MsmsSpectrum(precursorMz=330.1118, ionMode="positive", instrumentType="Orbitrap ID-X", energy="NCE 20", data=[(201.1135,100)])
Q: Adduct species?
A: [M+H]+
Q: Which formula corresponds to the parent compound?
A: C16H16ClN5O
Q: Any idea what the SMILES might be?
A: N#Cc1nccnc1N1CCC(COc2ccncc2Cl)CC1
